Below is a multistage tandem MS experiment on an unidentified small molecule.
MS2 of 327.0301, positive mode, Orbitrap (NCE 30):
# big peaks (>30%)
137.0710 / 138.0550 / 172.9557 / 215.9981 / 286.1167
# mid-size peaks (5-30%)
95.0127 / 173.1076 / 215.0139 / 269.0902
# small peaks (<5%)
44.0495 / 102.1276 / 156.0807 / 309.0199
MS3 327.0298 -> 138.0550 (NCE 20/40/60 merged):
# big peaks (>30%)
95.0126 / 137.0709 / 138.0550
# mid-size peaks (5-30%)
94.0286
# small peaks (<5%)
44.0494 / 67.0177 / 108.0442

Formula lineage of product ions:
C14H13Cl2N2O3+ -(C7H5Cl2NO)-> C7H8NO2+
What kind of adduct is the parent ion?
[M+H]+
What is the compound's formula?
C14H12Cl2N2O3
What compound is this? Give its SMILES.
C(=O)(NCCNC(=O)c1ccc(Cl)cc1Cl)c1ccco1
